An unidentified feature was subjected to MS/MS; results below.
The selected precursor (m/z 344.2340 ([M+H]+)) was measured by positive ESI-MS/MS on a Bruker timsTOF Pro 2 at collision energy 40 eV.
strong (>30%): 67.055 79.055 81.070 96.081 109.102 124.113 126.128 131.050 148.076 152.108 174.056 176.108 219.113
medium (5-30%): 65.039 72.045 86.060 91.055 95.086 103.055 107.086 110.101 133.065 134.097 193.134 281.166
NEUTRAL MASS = 343.2260
PRECURSOR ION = C20H30N3O2+
FORMULA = C20H29N3O2
SMILES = CN(C)C(=O)c1cccc(CCNC(=O)N2CCCC2C2CCC2)c1
NAME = 2-cyclobutyl-N-{2-[3-(dimethylcarbamoyl)phenyl]ethyl}pyrrolidine-1-carboxamide
